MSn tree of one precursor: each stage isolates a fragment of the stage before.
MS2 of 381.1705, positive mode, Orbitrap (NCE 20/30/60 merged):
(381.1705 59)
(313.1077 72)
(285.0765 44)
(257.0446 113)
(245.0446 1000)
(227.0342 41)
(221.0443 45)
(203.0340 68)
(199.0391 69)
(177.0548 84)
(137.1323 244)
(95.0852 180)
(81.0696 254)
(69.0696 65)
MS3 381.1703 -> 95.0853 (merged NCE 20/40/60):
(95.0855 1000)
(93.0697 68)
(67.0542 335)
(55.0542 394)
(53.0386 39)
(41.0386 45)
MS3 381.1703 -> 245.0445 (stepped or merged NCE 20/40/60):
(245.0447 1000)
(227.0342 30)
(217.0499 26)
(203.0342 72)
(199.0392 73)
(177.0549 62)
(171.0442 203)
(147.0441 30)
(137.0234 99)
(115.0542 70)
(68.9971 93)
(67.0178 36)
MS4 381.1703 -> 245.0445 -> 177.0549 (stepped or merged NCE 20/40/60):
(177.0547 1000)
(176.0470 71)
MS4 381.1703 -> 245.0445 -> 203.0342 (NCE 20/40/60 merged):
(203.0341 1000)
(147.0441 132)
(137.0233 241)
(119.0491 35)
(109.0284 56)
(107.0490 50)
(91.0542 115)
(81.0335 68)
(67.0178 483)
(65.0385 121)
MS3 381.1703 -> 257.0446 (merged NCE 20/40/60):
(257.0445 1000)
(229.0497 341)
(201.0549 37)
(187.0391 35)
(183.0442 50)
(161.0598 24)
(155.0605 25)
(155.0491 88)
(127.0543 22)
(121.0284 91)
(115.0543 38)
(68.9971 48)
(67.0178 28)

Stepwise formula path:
C23H25O5+ -(C10H16)-> C13H9O5+ -(C2H2O)-> C11H7O4+
C23H25O5+ -(C9H16)-> C14H9O5+
{"adduct": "[M+H]+", "formula": "C23H24O5", "class": "Benzopyrans / 1-benzopyrans", "np_class": "Shikimates and Phenylpropanoids > Xanthones", "smiles": "O=c1c2cc(OCC=C(C)CCC=C(C)C)ccc2oc2cc(O)cc(O)c12", "name": "7-[(2E)-3,7-dimethylocta-2,6-dienoxy]-1,3-dihydroxyxanthen-9-one", "main_genus": "Cratoxylum"}
